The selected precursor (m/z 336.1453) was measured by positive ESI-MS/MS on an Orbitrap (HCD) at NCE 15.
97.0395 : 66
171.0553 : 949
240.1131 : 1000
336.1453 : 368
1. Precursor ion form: [M+H]+
2. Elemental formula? C18H17N5O2
3. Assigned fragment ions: 240.1131 C14H14N3O+; 171.0553 C10H7N2O+; 97.0395 C4H5N2O+
4. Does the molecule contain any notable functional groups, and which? amide, benzene ring, pyrrolidine, pyrazole, pyrimidine
5. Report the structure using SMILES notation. O=C(c1cccc(-n2cccn2)c1)N1CCC(Oc2ncccn2)C1
